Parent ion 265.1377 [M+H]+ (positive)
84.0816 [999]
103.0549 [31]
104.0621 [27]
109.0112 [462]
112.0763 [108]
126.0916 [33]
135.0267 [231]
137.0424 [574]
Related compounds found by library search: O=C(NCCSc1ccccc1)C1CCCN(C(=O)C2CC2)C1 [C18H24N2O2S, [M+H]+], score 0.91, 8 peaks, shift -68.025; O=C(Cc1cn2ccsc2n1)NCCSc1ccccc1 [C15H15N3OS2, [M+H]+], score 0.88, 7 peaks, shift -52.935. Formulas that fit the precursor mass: C14H20N2OS (+3.0 ppm), C16H21ClO (+8.8 ppm), C15H21O2P (+9.5 ppm); 17 CHNOPSFCl formulas within 10 ppm. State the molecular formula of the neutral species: C14H20N2OS. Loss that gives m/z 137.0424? C6H12N2O. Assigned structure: c1ccccc1SCCNC(=O)C1CCCNC1. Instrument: Bruker timsTOF Pro 2. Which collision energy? 40 eV. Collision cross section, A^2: 165.6.
